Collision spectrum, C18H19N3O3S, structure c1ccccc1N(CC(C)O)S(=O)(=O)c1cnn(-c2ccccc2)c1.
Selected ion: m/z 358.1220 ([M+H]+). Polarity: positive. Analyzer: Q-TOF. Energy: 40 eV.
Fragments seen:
(77.039 4) [C6H5+]; (104.050 8) [C7H6N+]; (106.066 100) [C7H8N+]; (115.055 7) [C9H7+]; (117.058 6) [C8H7N+]; (132.082 7) [C9H10N+]; (134.097 3) [C9H12N+]; (143.061 13) [C9H7N2+]; (144.069 50) [C9H8N2+]; (151.100 3) [C9H13NO+]; (207.024 4); (209.038 8) [C9H9N2O2S+]
CCS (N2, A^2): 185.0
